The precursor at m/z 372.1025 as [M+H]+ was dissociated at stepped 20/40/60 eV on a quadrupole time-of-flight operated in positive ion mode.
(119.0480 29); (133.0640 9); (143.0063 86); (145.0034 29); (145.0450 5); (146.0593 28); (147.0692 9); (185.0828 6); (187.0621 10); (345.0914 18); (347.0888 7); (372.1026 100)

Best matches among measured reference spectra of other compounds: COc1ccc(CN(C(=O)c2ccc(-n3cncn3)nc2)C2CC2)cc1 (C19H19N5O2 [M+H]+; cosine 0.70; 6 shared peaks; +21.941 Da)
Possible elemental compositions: C18H15ClFN5O (+0.8 ppm), C15H24ClF2NOS2 (-1.0 ppm), C21H13F4NO (+5.1 ppm); 125 CHNOPSFCl formulas within 10 ppm
What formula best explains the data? C18H15ClFN5O
Looking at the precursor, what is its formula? C18H16ClFN5O+
Structural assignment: C(=O)(c1ccnc(-n2cncn2)c1)N(Cc1c(F)cccc1Cl)C1CC1
